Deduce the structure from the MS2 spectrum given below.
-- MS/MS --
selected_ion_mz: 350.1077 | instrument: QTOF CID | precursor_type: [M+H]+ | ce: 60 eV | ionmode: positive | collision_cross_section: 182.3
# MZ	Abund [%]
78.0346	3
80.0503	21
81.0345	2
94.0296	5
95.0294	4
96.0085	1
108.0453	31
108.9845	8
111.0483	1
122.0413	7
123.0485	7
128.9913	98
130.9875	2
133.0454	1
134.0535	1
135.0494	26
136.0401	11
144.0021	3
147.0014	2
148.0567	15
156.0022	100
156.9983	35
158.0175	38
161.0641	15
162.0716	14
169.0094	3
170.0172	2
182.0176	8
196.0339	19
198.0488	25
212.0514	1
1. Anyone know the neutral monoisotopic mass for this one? 349.0993
2. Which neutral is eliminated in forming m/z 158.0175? C10H12N2O2
3. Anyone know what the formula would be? C17H17ClFN3O2
4. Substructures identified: amide; aniline nitrogen; benzene ring; pyrrolidine; aryl fluoride; aryl chloride
5. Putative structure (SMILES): O=C(NC1CCN(c2ccc(F)c(Cl)c2)C1)c1ncoc1C1CC1
6. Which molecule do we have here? N-[1-(3-chloro-4-fluorophenyl)pyrrolidin-3-yl]-5-cyclopropyl-1,3-oxazole-4-carboxamide
